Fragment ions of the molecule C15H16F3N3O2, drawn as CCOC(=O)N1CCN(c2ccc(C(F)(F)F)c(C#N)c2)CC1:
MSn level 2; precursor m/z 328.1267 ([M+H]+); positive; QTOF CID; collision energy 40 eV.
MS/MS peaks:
m/z 152.0312   13, 156.0575   13, 169.0767   12, 173.0516   11, 187.0674   13, 193.0580   100, 196.0874   18 C12H10N3+, 207.0736   20, 213.0643   34 C10H8F3N2+, 216.0939   32, 236.1003   26, 256.1068   32 C12H13F3N3+
Collision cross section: 172.3
